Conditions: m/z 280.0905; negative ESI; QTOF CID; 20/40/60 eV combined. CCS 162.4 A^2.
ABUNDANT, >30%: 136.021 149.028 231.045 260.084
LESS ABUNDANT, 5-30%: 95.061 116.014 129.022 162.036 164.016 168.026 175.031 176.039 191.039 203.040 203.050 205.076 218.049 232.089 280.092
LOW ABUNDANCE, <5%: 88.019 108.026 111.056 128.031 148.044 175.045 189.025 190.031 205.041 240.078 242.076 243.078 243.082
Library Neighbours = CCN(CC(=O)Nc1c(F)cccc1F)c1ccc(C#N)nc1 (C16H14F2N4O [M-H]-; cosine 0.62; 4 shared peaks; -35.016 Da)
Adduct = [M-H]-
Neutral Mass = 281.0976
Formula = C13H13F2N3O2
Fragments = 260.084 C13H11FN3O2-; 232.089 C12H11FN3O-; 231.045 C11H6FN3O2-; 218.049 C11H7FN2O2-; 168.026 C8H4F2NO-; 149.028 C8H4FNO-; 136.021 C7H3FNO-; 116.014 C7H2NO-
Smiles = CCn1cc(OCC(=O)Nc2ccc(F)cc2F)cn1
